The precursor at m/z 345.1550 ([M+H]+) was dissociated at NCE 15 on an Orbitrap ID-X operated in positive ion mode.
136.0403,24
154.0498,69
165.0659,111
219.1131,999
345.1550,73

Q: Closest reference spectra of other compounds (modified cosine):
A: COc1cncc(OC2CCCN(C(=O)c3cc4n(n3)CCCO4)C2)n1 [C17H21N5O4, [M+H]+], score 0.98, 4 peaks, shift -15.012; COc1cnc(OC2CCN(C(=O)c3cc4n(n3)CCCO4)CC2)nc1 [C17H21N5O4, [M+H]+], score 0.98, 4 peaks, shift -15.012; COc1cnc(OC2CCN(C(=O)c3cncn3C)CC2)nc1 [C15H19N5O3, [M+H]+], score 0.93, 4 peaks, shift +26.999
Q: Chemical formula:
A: C17H20N4O4
Q: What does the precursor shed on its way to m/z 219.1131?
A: C5H6N2O2
Q: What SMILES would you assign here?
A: COc1nccnc1OC1CCCN(C(=O)c2cccn(C)c2=O)C1
